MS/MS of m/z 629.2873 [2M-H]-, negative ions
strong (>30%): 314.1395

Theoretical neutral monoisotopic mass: 315.1471. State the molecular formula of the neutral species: C18H21NO4. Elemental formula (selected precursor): C36H41N2O8-. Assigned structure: O=C(Cc1ccc2c(c1)CCO2)N1CCC2(CC1)CC2C(=O)O. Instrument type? Bruker timsTOF Pro 2. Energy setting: 20 eV. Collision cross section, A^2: 239.7.
